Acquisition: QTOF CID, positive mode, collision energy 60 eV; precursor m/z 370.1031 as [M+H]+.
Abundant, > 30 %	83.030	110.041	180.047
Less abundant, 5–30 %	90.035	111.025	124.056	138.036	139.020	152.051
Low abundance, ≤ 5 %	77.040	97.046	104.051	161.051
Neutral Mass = 369.0947
Precursor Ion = C19H17FN3O2S+
Fragments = 152.051 C8H7FNO+, 138.036 C7H5FNO+, 124.056 C7H7FN+, 110.041 C6H5FN+
Formula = C19H16FN3O2S
Rdbe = 13
Groups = amide; benzene ring; thiazole; aryl fluoride
Name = 5-acetamido-2-fluoro-N-(4-methyl-1,3-thiazol-2-yl)-N-phenylbenzamide
Smiles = CC(=O)Nc1ccc(F)c(C(=O)N(c2ccccc2)c2nc(C)cs2)c1
